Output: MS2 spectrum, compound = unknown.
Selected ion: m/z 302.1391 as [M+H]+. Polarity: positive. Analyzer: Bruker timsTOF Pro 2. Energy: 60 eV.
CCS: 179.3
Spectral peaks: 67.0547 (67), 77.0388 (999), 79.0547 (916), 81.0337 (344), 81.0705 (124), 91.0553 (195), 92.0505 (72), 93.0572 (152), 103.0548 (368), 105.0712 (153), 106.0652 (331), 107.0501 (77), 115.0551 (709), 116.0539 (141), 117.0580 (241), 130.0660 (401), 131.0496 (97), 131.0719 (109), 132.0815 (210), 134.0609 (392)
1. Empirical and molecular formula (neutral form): C17H19NO4
2. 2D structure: O=C(Nc1ccc(C2CC2C(=O)O)cc1)C1CC2CCC1O2
3. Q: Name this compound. rac-(1R,2R)-2-(4-{7-oxabicyclo[2.2.1]heptane-2-amido}phenyl)cyclopropane-1-carboxylic acid
